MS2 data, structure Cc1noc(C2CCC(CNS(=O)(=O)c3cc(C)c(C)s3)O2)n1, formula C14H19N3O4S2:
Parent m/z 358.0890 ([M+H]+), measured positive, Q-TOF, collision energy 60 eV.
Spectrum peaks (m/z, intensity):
65.040 / 0.03
67.056 / 0.06
77.040 / 0.06
78.048 / 0.06
80.051 / 0.10
81.035 / 0.03
82.066 / 0.11
93.035 / 0.07
97.012 / 0.06
99.027 / 1.00
109.992 / 0.03
111.027 / 0.26
125.072 / 0.03
127.022 / 0.76
137.072 / 0.03
149.072 / 0.04
158.994 / 0.03
174.989 / 0.06
CCS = 177.8
